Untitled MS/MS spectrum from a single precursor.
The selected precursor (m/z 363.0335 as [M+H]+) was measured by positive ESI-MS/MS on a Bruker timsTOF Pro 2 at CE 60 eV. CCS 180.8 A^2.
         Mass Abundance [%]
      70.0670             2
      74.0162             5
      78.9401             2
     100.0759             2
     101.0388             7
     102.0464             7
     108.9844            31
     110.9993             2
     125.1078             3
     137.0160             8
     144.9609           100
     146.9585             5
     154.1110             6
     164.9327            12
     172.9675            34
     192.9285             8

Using [M+H]+, the arithmetic 363.0335 - 1.0073 gives 362.0262 Da for M.
Taking C14H16Cl2N2O3S from the 170 candidates at 10 ppm (+1.0 ppm error, RDBE 7).
Given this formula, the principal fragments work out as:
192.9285 C6H3Cl2OS+, loss of C8H14N2O2
164.9327 C5H3Cl2S+, loss of C9H14N2O3
154.1110 C8H14N2O+, loss of C6H3Cl2O2S
144.9609 C6H3Cl2+, loss of C8H14N2O3S
108.9844 C6H2Cl+, loss of C8H15ClN2O3S
74.0162 C6H2+, loss of C8H15Cl2N2O3S
Cleavage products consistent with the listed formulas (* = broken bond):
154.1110 *C(C)c1nc(C(C)(C)C)no1
144.9609 *c1ccc(Cl)c(Cl)c1
The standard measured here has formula C14H16Cl2N2O3S and structure CC(c1nc(C(C)(C)C)no1)S(=O)(=O)c1ccc(Cl)c(Cl)c1.
